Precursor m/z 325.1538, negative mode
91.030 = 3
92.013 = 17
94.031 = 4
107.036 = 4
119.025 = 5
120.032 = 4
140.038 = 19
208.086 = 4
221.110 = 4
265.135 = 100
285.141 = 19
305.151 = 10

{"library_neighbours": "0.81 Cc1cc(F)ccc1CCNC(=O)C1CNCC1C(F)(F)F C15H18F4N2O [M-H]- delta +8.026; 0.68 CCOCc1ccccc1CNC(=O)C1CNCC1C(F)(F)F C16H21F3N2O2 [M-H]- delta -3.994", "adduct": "[M-H]-", "formula": "C17H21F3N2O", "smiles": "Cc1ccccc1C1(CNC(=O)C2CNCC2C(F)(F)F)CC1", "name": "(3S,4S)-N-{[1-(2-methylphenyl)cyclopropyl]methyl}-4-(trifluoromethyl)pyrrolidine-3-carboxamide", "instrument": "Bruker timsTOF Pro 2", "collision_energy": "stepped 20/40/60 eV", "ccs": "175.2"}
